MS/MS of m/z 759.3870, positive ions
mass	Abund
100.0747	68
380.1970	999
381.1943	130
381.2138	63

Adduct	[2M+H]+
Formula	C22H25N3O3
Diagnostic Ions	100.0747 = methylene-morpholinium
Groups	amide; lactam; tertiary amine; benzene ring; morpholine
Smiles	CC1CN(Cc2ccccc2)CC(C(=O)Nc2ccc3c(c2)NC(=O)CC3)O1
Instrument	Bruker timsTOF Pro 2
Collision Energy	40 eV
Ccs	289.7
